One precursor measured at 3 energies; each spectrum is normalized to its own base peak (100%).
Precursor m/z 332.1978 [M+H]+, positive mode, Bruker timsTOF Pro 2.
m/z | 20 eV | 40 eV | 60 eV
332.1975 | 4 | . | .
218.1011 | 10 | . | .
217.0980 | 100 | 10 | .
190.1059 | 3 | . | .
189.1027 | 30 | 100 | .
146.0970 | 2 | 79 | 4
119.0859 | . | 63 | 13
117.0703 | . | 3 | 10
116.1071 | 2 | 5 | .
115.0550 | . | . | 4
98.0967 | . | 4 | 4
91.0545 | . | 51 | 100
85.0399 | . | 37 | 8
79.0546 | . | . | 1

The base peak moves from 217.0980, C12H13N2O2+, at the lowest energy to 91.0545, C7H7+, at the highest.
{"fragments": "217.0980 C12H13N2O2+; 189.1027 C11H13N2O+; 146.0970 C10H12N+; 119.0859 C9H11+; 91.0545 C7H7+; 85.0399 C3H5N2O+", "formula": "C18H25N3O3", "name": "rac-1-{2-[(2R,5R)-5-hydroxy-2-methylpiperidin-1-yl]-2-oxoethyl}-4-phenyl-1,3-diazinan-2-one", "smiles": "CC1CCC(O)CN1C(=O)CN1CCC(c2ccccc2)NC1=O"}
